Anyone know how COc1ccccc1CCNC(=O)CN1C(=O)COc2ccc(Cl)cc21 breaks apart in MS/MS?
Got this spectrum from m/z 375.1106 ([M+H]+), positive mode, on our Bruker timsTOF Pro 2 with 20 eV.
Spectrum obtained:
135.0809, 33
152.1074, 100
168.0210, 4
196.0166, 68
224.0115, 60
375.1109, 11
